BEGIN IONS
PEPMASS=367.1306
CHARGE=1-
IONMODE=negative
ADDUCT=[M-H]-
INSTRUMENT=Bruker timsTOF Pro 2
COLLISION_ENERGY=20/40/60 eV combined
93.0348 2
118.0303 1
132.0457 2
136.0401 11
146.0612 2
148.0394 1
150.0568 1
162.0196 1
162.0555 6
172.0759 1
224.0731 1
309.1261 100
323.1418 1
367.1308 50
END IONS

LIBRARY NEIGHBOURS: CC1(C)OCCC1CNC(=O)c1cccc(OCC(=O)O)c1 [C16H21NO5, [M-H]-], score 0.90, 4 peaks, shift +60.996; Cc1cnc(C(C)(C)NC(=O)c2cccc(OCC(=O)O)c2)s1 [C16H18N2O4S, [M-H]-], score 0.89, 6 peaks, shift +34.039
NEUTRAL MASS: 368.1372
FORMULA: C20H20N2O5
FRAGMENTS: 309.1261 C18H17N2O3-, 162.0555 C9H8NO2-, 136.0401 C7H6NO2-
SMILES: C1C(=O)NCCN(C(=O)c2cccc(OCC(=O)O)c2)C1c1ccccc1
NAME: 2-[3-(5-oxo-7-phenyl-1,4-diazepane-1-carbonyl)phenoxy]acetic acid
